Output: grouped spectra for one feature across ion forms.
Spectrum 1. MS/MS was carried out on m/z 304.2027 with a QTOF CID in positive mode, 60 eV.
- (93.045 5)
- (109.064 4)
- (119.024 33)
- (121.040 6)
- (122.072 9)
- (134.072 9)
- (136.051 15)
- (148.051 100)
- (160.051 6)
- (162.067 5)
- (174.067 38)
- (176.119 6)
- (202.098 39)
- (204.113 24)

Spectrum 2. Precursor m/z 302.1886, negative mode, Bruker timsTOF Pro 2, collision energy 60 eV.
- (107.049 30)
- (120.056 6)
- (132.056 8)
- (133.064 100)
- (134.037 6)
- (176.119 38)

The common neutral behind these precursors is 303.1954 from 304.2027 as [M+H]+; 303.1959 from 302.1886 as [M-H]-.
{"formula": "C17H25N3O2", "fragments": "from the [M+H]+ precursor, 204.113 C11H14N3O+, 202.098 C11H12N3O+, 174.067 C9H8N3O+, 148.051 C7H6N3O+, 119.024 C6H3N2O+", "smiles": "CCC1OCCC1C(=O)Nc1ccc(N2CCCCC2)nc1"}
